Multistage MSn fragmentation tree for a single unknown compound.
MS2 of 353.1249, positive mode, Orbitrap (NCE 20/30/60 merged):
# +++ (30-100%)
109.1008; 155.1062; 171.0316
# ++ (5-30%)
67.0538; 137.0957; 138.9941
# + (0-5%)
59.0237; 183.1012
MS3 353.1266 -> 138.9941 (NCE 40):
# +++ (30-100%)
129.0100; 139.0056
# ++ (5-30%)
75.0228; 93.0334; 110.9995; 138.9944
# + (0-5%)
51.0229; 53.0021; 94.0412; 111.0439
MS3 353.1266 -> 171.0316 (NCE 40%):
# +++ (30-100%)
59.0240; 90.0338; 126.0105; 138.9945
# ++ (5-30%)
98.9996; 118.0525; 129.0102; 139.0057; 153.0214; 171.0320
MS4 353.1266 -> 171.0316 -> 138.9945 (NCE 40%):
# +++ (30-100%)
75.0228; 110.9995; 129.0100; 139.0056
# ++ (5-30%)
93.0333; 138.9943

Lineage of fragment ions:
C17H22ClN2O4+ -(C10H18N2O3)-> C7H4ClO+
C17H22ClN2O4+ -(C10H14O3)-> C7H8ClN2O+ -(H4N2)-> C7H4ClO+
{"adduct": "[M+H]+", "formula": "C17H21ClN2O4", "smiles": "CC1(C(=O)O)CCC(C(=O)NNC(=O)c2ccccc2Cl)C1(C)C"}
